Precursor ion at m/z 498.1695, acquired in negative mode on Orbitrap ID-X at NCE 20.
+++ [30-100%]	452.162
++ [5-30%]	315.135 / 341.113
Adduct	[M+HCOO]-
Neutral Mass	453.1713
Formula	C25H20FN7O
Fragments	452.162 C25H19FN7O-
Name	SP-96
Smiles	Cn1cc(-c2ccc3c(Nc4cccc(NC(=O)Nc5cccc(F)c5)c4)ncnc3c2)cn1
